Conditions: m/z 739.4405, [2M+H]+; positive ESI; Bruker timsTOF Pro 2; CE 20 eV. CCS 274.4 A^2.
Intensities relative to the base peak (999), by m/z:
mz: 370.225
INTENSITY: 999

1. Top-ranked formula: C20H27N5O2
2. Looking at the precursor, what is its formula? C40H55N10O4+
